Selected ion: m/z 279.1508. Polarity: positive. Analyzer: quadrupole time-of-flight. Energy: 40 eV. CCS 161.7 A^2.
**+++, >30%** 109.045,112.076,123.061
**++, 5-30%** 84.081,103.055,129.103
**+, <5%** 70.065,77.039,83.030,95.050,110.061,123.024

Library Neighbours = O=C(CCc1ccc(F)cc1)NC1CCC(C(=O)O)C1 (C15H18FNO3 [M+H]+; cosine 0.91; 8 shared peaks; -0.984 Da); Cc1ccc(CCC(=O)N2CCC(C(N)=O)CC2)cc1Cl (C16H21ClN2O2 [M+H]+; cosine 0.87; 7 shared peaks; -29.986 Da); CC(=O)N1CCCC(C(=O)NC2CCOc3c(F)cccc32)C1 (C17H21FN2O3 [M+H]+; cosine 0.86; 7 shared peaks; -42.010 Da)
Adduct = [M+H]+
Candidate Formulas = C8H19FN8S (-0.8 ppm), C15H19FN2O2 (+1.7 ppm), C12H20F2N2O3 (-2.4 ppm), C10H19F5N2O (+6.4 ppm), C8H16F2N8O (+7.2 ppm); 13 CHNOPSFCl formulas within 10 ppm
Formula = C15H19FN2O2
Fragments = 129.103 C6H13N2O+; 123.061 C8H8F+; 112.076 C6H10NO+; 109.045 C7H6F+; 103.055 C8H7+
Groups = amide, lactam, benzene ring, aryl fluoride
Smiles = C(NC(=O)CCc1ccc(F)cc1)C1(C)CCC(=O)N1
